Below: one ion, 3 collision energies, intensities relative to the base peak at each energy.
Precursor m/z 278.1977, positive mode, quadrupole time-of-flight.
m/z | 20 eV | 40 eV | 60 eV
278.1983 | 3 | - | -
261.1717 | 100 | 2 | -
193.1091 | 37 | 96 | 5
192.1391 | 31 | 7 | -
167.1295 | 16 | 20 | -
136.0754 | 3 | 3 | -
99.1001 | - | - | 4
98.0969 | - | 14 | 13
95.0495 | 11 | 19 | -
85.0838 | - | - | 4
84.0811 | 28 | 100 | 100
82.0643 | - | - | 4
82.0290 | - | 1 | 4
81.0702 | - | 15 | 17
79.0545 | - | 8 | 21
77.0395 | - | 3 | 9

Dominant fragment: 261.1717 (C14H21N4O+) at low energy, 84.0811 (C5H10N+) at high energy.
{"adduct": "[M+H]+", "fragments": "261.1717 C14H21N4O+, 193.1091 C9H13N4O+, 192.1391 C12H18NO+, 167.1295 C8H15N4+, 98.0969 C6H12N+, 95.0495 C6H7O+, 84.0811 C5H10N+, 81.0702 C6H9+", "formula": "C14H23N5O", "smiles": "C1CC(Cn2cncn2)CN(C(=O)C(C)(N)C2CC2)C1"}
